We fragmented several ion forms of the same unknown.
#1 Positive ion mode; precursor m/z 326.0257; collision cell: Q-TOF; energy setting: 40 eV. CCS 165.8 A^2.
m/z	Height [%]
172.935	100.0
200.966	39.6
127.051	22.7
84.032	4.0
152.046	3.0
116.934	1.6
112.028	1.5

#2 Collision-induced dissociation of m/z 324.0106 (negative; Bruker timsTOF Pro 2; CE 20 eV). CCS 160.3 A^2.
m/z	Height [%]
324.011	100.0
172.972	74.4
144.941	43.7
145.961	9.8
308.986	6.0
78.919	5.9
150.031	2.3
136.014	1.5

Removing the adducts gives 325.0184 from 326.0257 as [M+H]+, 325.0179 from 324.0106 as [M-H]-.
FORMULA	C11H12BrN5O2
FRAGMENTS	from the [M-H]- precursor, 308.986 C10H8BrN5O2-; 172.972 C5H6BrN2-; 144.941 C3H2BrN2-; 78.919 Br-
SMILES	CCn1ncc(Br)c1C(=O)Nc1ncncc1OC
NAME	4-bromo-1-ethyl-N-(5-methoxypyrimidin-4-yl)-1H-pyrazole-5-carboxamide
